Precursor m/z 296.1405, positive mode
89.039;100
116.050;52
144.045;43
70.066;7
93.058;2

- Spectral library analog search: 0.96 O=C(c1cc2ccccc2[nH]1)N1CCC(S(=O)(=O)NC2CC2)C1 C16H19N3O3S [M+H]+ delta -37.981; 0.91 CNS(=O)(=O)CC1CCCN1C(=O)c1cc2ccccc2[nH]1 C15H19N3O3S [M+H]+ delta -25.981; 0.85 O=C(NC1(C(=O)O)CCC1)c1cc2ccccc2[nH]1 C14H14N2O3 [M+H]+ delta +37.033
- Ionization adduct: [M+H]+
- Uncharged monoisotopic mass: 295.1321
- Which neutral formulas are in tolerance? C17H17N3O2 (+3.9 ppm), C9H22ClN7S (-4.6 ppm), C14H18F5N (-9.2 ppm); 23 CHNOPSFCl formulas within 10 ppm
- Give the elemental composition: C17H17N3O2
- Determine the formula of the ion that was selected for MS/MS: C17H18N3O2+
- Can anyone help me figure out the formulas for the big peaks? 144.045 C9H6NO+; 116.050 C8H6N+; 70.066 C4H8N+
- Key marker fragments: 70.066 = pyrrolinium (proline/pyrrolidine immonium)
- 2D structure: Cc1cc(C2CCCN2C(=O)c2cc3ccccc3[nH]2)no1
- Which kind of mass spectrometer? Bruker timsTOF Pro 2
- Which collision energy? 60 eV
